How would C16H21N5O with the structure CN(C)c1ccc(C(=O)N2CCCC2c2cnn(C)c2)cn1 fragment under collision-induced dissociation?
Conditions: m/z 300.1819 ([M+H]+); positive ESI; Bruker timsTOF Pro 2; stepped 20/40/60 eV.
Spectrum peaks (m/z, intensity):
strong (>30%): 149.071 [C8H9N2O+] 300.182 [C16H22N5O+]
medium (5-30%): 94.065 [C6H8N+] 121.076 [C7H9N2+] 122.084 [C7H10N2+] 150.103 [C8H12N3+] 151.087 [C8H11N2O+]
weak (<5%): 80.050 [C5H6N+]
CCS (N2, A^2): 173.9
